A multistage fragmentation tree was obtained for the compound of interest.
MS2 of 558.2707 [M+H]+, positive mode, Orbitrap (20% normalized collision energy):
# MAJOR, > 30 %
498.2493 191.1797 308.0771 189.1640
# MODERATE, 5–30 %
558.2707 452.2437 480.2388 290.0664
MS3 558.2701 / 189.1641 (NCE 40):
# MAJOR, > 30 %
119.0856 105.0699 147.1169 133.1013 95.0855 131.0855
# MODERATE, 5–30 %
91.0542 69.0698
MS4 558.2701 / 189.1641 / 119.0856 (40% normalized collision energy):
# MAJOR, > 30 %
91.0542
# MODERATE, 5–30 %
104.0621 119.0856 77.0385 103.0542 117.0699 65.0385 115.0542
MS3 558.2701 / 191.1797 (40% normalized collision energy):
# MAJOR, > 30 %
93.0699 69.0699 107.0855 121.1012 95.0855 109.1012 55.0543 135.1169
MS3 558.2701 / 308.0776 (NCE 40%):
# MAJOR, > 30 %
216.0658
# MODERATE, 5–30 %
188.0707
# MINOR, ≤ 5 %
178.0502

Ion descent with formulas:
C30H40NO9+, minus C16H19NO9 gives C14H21+, minus C5H10 gives C9H11+
C30H40NO9+, minus C16H17NO9 gives C14H23+
C30H40NO9+, minus C16H26O2 gives C14H14NO7+
- Molecular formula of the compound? C30H39NO9
- Enter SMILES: CC(=O)OC1CCC2(C)C(CCC(C)C23Cc2c(O)cc4c(c2O3)CN(C(CCC(=O)O)C(=O)O)C4=O)C1(C)C
